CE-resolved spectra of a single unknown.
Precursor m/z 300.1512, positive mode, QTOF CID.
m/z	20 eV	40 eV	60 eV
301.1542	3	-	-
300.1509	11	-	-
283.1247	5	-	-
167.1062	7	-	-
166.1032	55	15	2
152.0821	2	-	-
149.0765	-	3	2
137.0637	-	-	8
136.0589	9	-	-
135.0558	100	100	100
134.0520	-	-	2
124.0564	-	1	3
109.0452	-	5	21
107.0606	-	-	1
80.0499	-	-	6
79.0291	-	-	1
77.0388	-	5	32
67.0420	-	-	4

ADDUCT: [M+H]+
FRAGMENTS: 166.1032 C10H13FN+; 135.0558 C7H7N2O+; 109.0452 C7H6F+; 77.0388 C6H5+
FORMULA: C17H18FN3O
SMILES: O=C(NC1(Cc2ccc(F)cc2)CC1)c1n[nH]c2c1CCC2
